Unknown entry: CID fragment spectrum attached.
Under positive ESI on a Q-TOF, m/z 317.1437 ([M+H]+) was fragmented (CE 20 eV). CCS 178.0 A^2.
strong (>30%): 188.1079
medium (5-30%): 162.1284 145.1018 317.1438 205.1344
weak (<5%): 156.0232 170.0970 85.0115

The [M+H]+ assignment implies a neutral mass of 317.1437 - 1.0073 = 316.1364 Da.
How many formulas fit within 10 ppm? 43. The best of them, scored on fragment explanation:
C16H20N4OS +2.0 ppm, 100%
C8H16F4N8O -6.0 ppm, 100%
C9H17FN10S +6.9 ppm, 100%
C18H18F2N2O -7.3 ppm, 99%
C16H17FN4O2 +9.1 ppm, 99%
Same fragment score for C16H20N4OS and C8H16F4N8O; reported formula C16H20N4OS (error +2.0 ppm, RDBE 9).
Which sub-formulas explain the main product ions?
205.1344 C12H17N2O+, loss of C4H4N2S
188.1079 C12H14NO+, loss of C4H7N3S
162.1284 C11H16N+, loss of C5H5N3OS
145.1018 C11H13+, loss of C5H8N4OS
Bond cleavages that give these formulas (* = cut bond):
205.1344 *NC(=O)N1CCc2c(C)cc(C)cc2C1
188.1079 *C(=O)N1CCc2c(C)cc(C)cc2C1
162.1284 *N1CCc2c(C)cc(C)cc2C1
145.1018 *CCc1c(C)cc(C)cc1C*
Annotation: Cc1cc(C)c2c(c1)CN(C(=O)NC(C)c1csnn1)CC2, C16H20N4OS
